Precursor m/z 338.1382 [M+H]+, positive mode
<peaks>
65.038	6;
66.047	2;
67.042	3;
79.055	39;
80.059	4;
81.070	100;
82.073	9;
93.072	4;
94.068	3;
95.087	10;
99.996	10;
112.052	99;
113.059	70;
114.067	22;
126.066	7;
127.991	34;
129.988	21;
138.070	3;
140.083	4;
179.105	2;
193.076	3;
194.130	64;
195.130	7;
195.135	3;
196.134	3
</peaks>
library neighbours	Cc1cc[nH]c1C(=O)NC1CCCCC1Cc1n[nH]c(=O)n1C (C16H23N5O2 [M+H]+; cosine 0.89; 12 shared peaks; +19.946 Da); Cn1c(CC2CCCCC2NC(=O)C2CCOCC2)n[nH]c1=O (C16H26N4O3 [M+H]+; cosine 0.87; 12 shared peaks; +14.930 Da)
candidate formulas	C15H20ClN5O2 (+1.1 ppm), C11H18F3N7S (+3.8 ppm), C13H16F5N5 (-4.9 ppm); 56 CHNOPSFCl formulas within 10 ppm
formula	C15H20ClN5O2
fragments	127.991 C5H3ClNO+, 126.066 C5H8N3O+, 114.067 C4H8N3O+, 112.052 C4H6N3O+, 99.996 C4H3ClN+, 95.087 C7H11+, 81.070 C6H9+, 79.055 C6H7+
smiles	Cn1c(CC2CCCCC2NC(=O)c2cc(Cl)c[nH]2)n[nH]c1=O
instrument	Bruker timsTOF Pro 2
collision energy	60 eV
ccs	184.6
